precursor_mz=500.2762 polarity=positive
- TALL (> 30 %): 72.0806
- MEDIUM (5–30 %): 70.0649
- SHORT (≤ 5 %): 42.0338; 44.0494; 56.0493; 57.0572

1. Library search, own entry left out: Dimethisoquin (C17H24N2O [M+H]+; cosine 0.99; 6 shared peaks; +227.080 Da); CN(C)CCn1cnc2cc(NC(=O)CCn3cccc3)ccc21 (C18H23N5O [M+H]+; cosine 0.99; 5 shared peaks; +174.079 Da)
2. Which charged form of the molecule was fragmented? [M+H]+
3. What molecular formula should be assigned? C28H33N7O2
4. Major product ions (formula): 72.0806 C4H10N+, 70.0649 C4H8N+
5. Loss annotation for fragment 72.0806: C24H24N6O2
6. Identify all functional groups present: amide, methoxy, tertiary amine, aniline nitrogen, benzene ring, indole, pyrimidine
7. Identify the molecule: osimertinib
8. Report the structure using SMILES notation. C=CC(=O)Nc1cc(Nc2nccc(-c3cn(C)c4ccccc34)n2)c(OC)cc1N(C)CCN(C)C
9. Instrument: Orbitrap ID-X
10. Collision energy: NCE 60%
